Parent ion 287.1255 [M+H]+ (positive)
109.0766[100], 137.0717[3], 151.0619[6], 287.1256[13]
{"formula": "C13H14N6O2", "fragments": "151.0619 C6H7N4O+; 109.0766 C6H9N2+", "groups": "methoxy, pyrazole", "smiles": "CC(c1cnn(C)c1)c1nc(-c2cnc(OC)cn2)no1", "instrument": "Bruker timsTOF Pro 2", "collision_energy": "20 eV", "ccs": "167.2"}
